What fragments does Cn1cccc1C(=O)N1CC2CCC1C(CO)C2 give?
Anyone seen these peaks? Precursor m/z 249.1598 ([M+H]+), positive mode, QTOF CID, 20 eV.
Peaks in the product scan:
No. | mz | rel_int | Annotation
--- | --- | --- | ---
1 | 249.1609 | 100 | C14H21N2O2+
2 | 168.1028 | 39 | C9H14NO2+
3 | 150.0920 | 23 | C9H12NO+
4 | 107.0861 | 19 | C8H11+
5 | 108.0452 | 15 | C6H6NO+
6 | 125.0965 | 5 | C8H13O+
7 | 79.0548 | 4 | C6H7+
8 | 105.0701 | 3 | C8H9+
